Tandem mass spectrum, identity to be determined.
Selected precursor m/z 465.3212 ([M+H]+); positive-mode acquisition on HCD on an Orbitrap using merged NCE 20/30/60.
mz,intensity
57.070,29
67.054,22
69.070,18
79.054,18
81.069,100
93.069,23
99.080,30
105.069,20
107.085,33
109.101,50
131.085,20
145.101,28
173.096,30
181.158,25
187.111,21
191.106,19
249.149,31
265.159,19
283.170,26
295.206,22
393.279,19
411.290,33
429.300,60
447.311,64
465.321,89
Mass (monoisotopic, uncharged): 464.3138. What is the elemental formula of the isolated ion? C27H45O6+. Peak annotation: 447.311 C27H43O5+, 429.300 C27H41O4+, 411.290 C27H39O3+, 249.149 C15H21O3+, 109.101 C8H13+, 107.085 C8H11+, 99.080 C6H11O+, 81.069 C6H9+. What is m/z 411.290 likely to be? C27H39O3+. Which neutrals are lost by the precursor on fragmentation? H2O (water) to 447.311, H4O2 (two waters) to 429.300. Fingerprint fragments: 57.070 = butyl cation. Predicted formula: C27H44O6. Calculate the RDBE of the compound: 6. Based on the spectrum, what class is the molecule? Steroids and steroid derivatives. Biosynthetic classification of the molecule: Terpenoids / Steroids / Ecdysteroids. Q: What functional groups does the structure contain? ketone; alcohol; steroid-type tetracycle. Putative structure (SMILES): OC1CC2C(=O)C=C3C(CCC4(C)C(C(C)(O)C(O)CCC(C)C)CCC34O)C2(C)CC1O. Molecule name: Ponasterone A. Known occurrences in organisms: Taxus cuspidata, Taxus brevifolia, Pteridium aquilinum and others.
